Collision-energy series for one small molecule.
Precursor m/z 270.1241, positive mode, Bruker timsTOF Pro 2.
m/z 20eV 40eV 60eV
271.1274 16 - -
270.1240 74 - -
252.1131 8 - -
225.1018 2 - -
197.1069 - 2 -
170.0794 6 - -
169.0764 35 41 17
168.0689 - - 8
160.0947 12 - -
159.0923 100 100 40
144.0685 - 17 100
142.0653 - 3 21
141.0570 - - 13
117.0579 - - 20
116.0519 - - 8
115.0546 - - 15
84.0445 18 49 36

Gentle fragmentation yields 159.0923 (C10H11N2+) as the main ion, while stronger fragmentation makes 144.0685 (C9H8N2+) the main ion.
Anyone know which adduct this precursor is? [M+H]+
Interpreted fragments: 169.0764 C11H9N2+; 159.0923 C10H11N2+; 144.0685 C9H8N2+; 142.0653 C10H8N+; 141.0570 C10H7N+; 84.0445 C4H6NO+
Which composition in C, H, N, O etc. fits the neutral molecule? C15H15N3O2
What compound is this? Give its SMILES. Cc1cc(NC(=O)C2CCC(=O)N2)c2ncccc2c1
Q: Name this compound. (2R)-N-(6-methylquinolin-8-yl)-5-oxopyrrolidine-2-carboxamide
